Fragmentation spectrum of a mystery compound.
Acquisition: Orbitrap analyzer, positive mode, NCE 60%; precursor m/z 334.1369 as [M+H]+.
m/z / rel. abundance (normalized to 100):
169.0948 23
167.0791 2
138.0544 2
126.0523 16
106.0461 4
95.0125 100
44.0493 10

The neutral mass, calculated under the [M+H]+ assumption, is 334.1369 - 1.0073 = 333.1296 Da.
Taking C14H18F3N3O3 from the 26 candidates at 5 ppm (-1.2 ppm error, RDBE 6).
With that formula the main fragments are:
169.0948 C6H12F3N2+, loss of C8H7NO3
126.0523 C4H7F3N+, loss of C10H12N2O3
106.0461 C4H6F2N+, loss of C10H13FN2O3
95.0125 C5H3O2+, loss of C9H16F3N3O
44.0493 C2H6N+, loss of C12H13F3N2O3
Structural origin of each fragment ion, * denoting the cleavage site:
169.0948 *N1CCN(CC(F)(F)F)CC1
95.0125 *C(=O)c1ccoc1
Everything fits CC(NC(=O)c1ccoc1)C(=O)N1CCN(CC(F)(F)F)CC1, a C14H18F3N3O3 molecule.
